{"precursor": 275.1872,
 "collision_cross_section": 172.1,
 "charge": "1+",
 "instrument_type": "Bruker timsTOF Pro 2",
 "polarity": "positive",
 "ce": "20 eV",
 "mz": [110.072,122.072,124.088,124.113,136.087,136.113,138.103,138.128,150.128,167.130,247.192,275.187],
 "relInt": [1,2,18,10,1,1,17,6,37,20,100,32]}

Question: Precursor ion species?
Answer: [M+H]+
Question: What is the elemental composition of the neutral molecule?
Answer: C15H22N4O
Question: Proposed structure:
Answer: Cn1cc(N2CCN(CC3CC=CCC3)CC2=O)cn1
